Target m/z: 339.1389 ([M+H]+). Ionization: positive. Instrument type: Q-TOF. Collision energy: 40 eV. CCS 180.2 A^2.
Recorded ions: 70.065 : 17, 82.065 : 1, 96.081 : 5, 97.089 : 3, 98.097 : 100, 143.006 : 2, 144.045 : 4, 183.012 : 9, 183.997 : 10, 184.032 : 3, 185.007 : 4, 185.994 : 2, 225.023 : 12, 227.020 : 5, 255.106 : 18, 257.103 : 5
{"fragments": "255.106 C13H17ClFN2+; 225.023 C10H7ClFN2O+; 183.012 C8H5ClFN2+; 98.097 C6H12N+; 96.081 C6H10N+; 70.065 C4H8N+", "formula": "C16H20ClFN4O", "rdbe": "8", "groups": "secondary amine; tertiary amine; benzene ring; piperidine; aryl fluoride; aryl chloride", "smiles": "Cc1nc(C(NC2CCN(C)CC2)c2ccc(Cl)c(F)c2)no1"}
